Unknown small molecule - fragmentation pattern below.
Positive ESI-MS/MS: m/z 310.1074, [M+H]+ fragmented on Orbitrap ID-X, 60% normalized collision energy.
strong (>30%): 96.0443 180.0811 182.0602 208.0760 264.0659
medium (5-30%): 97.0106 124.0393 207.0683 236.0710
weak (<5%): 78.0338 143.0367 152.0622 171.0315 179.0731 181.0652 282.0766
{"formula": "C18H15NO4", "groups": "ester; benzene ring; pyridine", "smiles": "CCOC(=O)c1cc(Oc2ccccc2)c2ccccn2c1=O"}
